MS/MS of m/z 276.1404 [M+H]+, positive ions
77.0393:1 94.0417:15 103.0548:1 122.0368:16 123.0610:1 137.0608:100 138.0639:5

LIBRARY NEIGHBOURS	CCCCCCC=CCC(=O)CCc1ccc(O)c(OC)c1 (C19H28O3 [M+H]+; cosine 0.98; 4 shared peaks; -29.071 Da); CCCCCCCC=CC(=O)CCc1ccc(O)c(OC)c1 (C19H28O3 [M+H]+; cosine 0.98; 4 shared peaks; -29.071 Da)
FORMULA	C16H18FNO2
SMILES	COc1ccc(CNC(C)c2ccccc2F)cc1O
NAME	5-({[1-(2-fluorophenyl)ethyl]amino}methyl)-2-methoxyphenol
INSTRUMENT	Bruker timsTOF Pro 2
COLLISION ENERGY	stepped 20/40/60 eV
CCS	165.2
